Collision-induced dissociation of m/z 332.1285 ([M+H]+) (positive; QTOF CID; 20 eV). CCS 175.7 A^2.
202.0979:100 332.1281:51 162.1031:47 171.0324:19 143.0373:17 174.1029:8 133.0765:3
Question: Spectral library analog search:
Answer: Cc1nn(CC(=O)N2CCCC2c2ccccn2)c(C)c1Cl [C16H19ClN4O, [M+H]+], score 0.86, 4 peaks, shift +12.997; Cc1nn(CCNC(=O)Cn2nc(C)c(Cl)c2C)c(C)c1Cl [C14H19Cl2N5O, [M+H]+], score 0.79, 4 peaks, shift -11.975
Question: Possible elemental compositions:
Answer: C18H18FNO4 (-2.3 ppm), C8H20Cl2FN9 (+2.9 ppm), C16H18ClN5O (+3.7 ppm), C13H18FN3O6 (+9.8 ppm); 61 CHNOPSFCl formulas within 10 ppm
Question: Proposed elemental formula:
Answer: C16H18ClN5O
Question: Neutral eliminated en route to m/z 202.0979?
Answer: C5H7ClN2
Question: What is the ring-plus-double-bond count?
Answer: 10
Question: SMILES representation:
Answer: Cc1nn(CC(=O)N(C)c2nc3ccccc3n2C)c(C)c1Cl
